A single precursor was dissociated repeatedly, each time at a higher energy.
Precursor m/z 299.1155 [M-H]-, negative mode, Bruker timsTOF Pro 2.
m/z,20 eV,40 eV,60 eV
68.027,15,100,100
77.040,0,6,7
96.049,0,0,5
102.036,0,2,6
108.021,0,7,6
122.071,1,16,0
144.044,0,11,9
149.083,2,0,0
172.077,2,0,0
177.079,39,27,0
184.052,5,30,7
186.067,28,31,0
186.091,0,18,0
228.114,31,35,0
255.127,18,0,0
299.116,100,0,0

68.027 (C2H2N3-) becomes the base peak at high energy, while 299.116 (C15H15N4O3-) holds that role at low energy.
1. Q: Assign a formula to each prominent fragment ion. 255.127 C14H15N4O-; 177.079 C8H9N4O-; 68.027 C2H2N3-
2. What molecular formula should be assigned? C15H16N4O3
3. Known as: 3-{2-[(1H-1,2,4-triazol-1-yl)methyl]pyrrolidine-1-carbonyl}benzoic acid
4. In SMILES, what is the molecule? O=C(O)c1cccc(C(=O)N2CCCC2Cn2cncn2)c1
